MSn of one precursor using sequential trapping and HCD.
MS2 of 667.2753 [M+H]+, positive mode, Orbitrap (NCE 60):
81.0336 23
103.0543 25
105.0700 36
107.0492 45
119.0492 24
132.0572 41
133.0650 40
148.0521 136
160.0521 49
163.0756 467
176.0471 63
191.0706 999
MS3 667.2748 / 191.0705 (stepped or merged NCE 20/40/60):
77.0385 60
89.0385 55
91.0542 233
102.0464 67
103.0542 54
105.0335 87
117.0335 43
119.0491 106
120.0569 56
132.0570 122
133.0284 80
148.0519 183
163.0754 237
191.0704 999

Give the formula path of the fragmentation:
C36H43O12+, minus C25H32O9 gives C11H11O3+
1. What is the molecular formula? C36H42O12
2. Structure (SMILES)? c1cc(C=CC(=O)OCC2OC(OC(CCc3ccc(O)cc3)CC(=O)CCc3ccc(O)cc3)C(O)C(O)C2O)cc(OC)c1OC
